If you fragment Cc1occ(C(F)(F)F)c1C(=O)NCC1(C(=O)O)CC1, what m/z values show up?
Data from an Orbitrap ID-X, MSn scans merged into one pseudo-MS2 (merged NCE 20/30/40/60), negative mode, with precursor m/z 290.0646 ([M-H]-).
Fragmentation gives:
<peaks>
41.9981 <30>
76.0190 <3>
81.0143 <4>
101.0207 <7>
103.0062 <3>
104.0140 <4>
130.0660 <2>
140.0348 <4>
149.0214 <8>
151.0069 <4>
152.0148 <8>
158.0608 <6>
186.0554 <3>
192.0272 <5>
206.0617 <3>
208.0409 <3>
222.0568 <3>
250.0517 <7>
290.0639 <100>
</peaks>
